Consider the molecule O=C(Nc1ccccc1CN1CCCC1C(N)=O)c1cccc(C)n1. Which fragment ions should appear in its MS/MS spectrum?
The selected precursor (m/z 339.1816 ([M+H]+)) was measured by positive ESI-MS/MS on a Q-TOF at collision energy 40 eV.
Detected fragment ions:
s [> 30 %]: 225.103 [C14H13N2O+]
m [5–30 %]: 92.050 [C6H6N+] 197.108 [C13H13N2+] 106.066 [C7H8N+]
w [≤ 5 %]: 182.085 [C12H10N2+] 132.045 [C8H6NO+] 120.045 [C7H6NO+]
Collision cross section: 180.7
